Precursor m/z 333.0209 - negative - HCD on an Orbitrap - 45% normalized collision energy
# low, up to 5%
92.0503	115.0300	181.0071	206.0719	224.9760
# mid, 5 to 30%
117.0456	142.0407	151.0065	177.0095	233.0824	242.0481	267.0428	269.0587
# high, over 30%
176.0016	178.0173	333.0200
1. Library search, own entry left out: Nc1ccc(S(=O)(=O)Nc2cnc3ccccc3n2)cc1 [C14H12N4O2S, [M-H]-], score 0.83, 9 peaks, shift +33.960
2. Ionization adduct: [M-H]-
3. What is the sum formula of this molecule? C14H11ClN4O2S
4. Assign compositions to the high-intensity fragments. 178.0173 C8H5ClN3-, 177.0095 C8H4ClN3-, 176.0016 C8H3ClN3-, 142.0407 C8H4N3-
5. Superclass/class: Benzene and substituted derivatives / Benzenesulfonamides
6. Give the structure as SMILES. Nc1ccc(S(=O)(=O)Nc2cnc3c(Cl)cccc3n2)cc1
7. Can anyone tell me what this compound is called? Chlorsulfaquinoxaline
